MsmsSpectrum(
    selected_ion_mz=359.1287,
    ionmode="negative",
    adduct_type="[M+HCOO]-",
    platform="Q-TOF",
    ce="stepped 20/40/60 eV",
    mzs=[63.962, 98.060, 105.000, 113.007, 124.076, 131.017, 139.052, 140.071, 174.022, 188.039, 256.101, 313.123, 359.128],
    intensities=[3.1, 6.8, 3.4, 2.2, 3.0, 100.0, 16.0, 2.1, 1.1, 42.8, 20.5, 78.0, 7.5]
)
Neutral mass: 314.1300
Looking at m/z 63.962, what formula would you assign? O2S-
Which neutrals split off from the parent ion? CH2O2 (formic acid from the adduct) to 313.123
Best-fit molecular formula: C14H22N2O4S
Which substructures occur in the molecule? amide; alkyne
Inferred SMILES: CNC(=O)CC1CS(=O)(=O)CCN1C(=O)C#CC(C)(C)C
